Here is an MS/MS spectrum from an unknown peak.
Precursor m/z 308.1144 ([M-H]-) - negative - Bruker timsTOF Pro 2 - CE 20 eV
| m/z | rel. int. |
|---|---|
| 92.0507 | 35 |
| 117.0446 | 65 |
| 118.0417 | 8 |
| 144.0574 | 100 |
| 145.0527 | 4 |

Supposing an [M-H]- ion, M works out to 308.1144 + 1.0073 = 309.1217 Da.
29 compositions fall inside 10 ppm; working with C16H15N5O2 (-2.9 ppm; RDBE 12).
Explained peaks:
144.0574 C8H6N3-, loss of C8H8N2O2
117.0446 C7H5N2-, loss of C9H9N3O2
92.0507 C6H6N-, loss of C10H8N4O2
Assign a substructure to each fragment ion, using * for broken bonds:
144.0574 *c1cnn(-c2ccccc2)n1
92.0507 *Cc1ccc(*)nc1
The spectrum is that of N-[(6-methoxypyridin-3-yl)methyl]-2-phenyl-2H-1,2,3-triazole-4-carboxamide, C16H15N5O2, SMILES COc1ccc(CNC(=O)c2cnn(-c3ccccc3)n2)cn1.
